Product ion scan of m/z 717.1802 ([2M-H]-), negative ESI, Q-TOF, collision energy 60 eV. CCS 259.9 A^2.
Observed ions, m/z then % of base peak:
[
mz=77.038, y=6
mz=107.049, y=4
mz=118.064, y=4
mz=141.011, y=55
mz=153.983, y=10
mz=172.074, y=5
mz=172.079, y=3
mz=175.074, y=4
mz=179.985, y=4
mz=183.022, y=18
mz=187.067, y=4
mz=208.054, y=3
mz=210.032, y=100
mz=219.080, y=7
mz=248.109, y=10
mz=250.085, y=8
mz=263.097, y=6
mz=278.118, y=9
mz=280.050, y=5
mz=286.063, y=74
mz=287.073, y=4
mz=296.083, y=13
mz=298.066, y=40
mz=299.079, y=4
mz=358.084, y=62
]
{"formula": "C19H18ClNO4", "fragments": "278.118 C18H16NO2-, 248.109 C17H14NO-, 210.032 C10H9ClNO2-, 208.054 C11H11ClNO-, 179.985 C8H3ClNO2-, 175.074 C11H11O2-, 141.011 C7H6ClO-, 107.049 C7H7O-", "groups": "carboxylic acid; amide; methoxy; benzene ring; pyrrolidine; aryl chloride", "smiles": "COc1cc(C(=O)N2C(C(=O)O)CCC2c2ccccc2)ccc1Cl", "name": "(5S)-1-(4-chloro-3-methoxybenzoyl)-5-phenylpyrrolidine-2-carboxylic acid"}
